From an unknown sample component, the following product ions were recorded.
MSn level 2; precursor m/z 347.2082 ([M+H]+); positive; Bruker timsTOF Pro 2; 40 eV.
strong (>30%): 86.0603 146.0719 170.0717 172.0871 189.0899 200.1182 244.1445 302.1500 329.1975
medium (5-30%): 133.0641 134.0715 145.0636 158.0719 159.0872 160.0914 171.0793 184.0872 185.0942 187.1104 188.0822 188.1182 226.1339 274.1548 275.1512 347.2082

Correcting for [M+H]+, the parent compound comes out at 347.2082 - 1.0073 = 346.2009 Da.
Mass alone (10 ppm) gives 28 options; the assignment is C18H26N4O3, error +1.3 ppm, RDBE 8.
The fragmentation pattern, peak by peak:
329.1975 C18H25N4O2+, loss of water (H2O)
302.1500 C16H20N3O3+, loss of dimethylamine or ethylamine (C2H7N)
244.1445 C14H18N3O+, loss of C4H9NO2
200.1182 C12H14N3+, loss of C6H13NO3
172.0871 C10H10N3+, loss of C8H17NO3
170.0717 C10H8N3+, loss of C8H19NO3
146.0719 C8H8N3+, loss of C10H19NO3
Fragment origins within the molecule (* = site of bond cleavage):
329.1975 *C(COCC(=O)N(C)C)CN(CC(*)(C)C)c1nc2ccccc2[nH]1
302.1500 *C(=O)COCC1CN(c2nc3ccccc3[nH]2)CC(C)(C)O1
244.1445 *CC1CN(c2nc3ccccc3[nH]2)CC(C)(C)O1
200.1182 *CN(CC(*)(C)C)c1nc2ccccc2[nH]1
The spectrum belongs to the C18H26N4O3 compound CN(C)C(=O)COCC1CN(c2nc3ccccc3[nH]2)CC(C)(C)O1.
Similar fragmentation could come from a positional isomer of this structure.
